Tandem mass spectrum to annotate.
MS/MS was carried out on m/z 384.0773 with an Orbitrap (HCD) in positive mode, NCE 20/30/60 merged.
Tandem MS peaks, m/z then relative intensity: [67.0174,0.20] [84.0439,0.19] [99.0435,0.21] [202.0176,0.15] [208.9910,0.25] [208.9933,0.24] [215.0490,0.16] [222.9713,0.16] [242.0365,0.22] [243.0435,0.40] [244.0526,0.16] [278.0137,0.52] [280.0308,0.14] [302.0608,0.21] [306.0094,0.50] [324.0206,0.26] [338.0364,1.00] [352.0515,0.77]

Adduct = [M+H]+
Formula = C18H19Cl2NO4
Smiles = CCOC(=O)C1=C(C)NC(C)=C(C(=O)OC)C1c1cccc(Cl)c1Cl
Name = felodipine
